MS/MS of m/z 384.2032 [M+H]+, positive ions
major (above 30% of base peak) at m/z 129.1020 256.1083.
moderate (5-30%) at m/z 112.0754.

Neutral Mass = 383.1957
Formula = C20H25N5O3
Rdbe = 11
Groups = amide, benzene ring, piperidine, pyrazole
Smiles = CCn1nc(C)cc1C(=O)Nc1ccccc1C(=O)N1CCC(C(N)=O)CC1
Instrument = Orbitrap ID-X
Collision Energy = NCE 20
